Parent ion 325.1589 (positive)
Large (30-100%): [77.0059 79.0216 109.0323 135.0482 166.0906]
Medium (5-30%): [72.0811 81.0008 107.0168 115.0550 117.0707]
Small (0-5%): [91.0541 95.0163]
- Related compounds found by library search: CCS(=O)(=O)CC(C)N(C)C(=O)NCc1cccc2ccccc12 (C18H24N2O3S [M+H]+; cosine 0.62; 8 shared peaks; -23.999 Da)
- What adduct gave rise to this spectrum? [M+H]+
- Neutral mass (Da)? 324.1508
- What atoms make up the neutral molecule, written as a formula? C16H24N2O3S
- What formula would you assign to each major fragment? 166.0906 C6H16NO2S+, 135.0482 C5H11O2S+, 117.0707 C9H9+, 109.0323 C3H9O2S+, 81.0008 CH5O2S+, 79.0216 C2H7OS+, 77.0059 C2H5OS+, 72.0811 C4H10N+
- Predicted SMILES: CCS(=O)(=O)CC(C)N(C)C(=O)NC1CC1c1ccccc1
- Compound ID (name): 3-[1-(ethanesulfonyl)propan-2-yl]-3-methyl-1-(2-phenylcyclopropyl)urea
- Which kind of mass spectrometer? Bruker timsTOF Pro 2
- Which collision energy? 40 eV
- CCS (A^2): 177.8
